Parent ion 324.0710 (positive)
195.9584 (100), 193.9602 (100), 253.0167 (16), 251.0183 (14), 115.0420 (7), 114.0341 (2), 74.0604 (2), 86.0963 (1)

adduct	[M+H]+
formula	C14H18BrN3O
smiles	CN(C)C(=O)C(C)(C)NCc1ccc(C#N)cc1Br
instrument	Bruker timsTOF Pro 2
collision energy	40 eV
ccs	168.8
